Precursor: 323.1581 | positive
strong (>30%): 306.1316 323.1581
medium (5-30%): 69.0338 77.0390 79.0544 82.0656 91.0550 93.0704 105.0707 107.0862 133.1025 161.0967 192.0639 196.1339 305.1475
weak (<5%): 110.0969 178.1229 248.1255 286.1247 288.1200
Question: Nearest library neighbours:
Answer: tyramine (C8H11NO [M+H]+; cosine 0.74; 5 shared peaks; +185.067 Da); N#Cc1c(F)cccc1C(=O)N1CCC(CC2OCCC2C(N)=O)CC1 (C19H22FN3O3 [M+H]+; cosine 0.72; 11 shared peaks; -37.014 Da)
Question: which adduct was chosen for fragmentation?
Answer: [M+H]+
Question: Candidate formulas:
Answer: C14H21F3N2O3 (+1.2 ppm), C12H18N8O3 (+2.0 ppm), C14H27ClN2O2S (+8.2 ppm); 39 CHNOPSFCl formulas within 10 ppm
Question: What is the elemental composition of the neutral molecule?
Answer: C14H21F3N2O3
Question: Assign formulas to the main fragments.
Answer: 306.1316 C14H19F3NO3+; 305.1475 C14H20F3N2O2+; 93.0704 C7H9+; 82.0656 C5H8N+; 79.0544 C6H7+
Question: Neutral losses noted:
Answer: H3N (ammonia) to 306.1316; H2O (water) to 305.1475
Question: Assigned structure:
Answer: C(C1CCN(C(=O)CC(F)(F)F)CC1)C1OCCC1C(N)=O
Question: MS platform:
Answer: Bruker timsTOF Pro 2
Question: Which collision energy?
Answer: 20/40/60 eV combined
Question: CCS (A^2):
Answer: 160.4
